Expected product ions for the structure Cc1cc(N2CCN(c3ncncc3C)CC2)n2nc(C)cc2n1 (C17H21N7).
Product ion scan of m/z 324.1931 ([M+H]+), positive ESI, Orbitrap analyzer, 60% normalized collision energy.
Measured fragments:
dominant, over 30% | 162.1022
intermediate, 5 to 30% | 44.0493 93.0443 120.0552 135.0913 136.0866 147.0787 189.1132
minor, up to 5% | 66.0335 92.0491 107.0600 109.0756 119.0600 122.0710 132.0552 134.0709 134.0834 146.0708 148.0866 215.1289
